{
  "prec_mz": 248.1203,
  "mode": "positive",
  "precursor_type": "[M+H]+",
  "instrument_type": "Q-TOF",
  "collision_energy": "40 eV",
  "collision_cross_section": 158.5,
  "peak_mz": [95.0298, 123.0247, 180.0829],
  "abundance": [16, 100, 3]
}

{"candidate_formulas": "C13H14FN3O (+3.8 ppm), C8H14F5N3 (+9.0 ppm), C10H18FN3OS (-9.9 ppm); 11 CHNOPSFCl formulas within 10 ppm", "formula": "C13H14FN3O", "fragments": "180.0829 C10H11FNO+; 123.0247 C7H4FO+; 95.0298 C6H4F+", "smiles": "O=C(NCCCn1ccnc1)c1cccc(F)c1"}
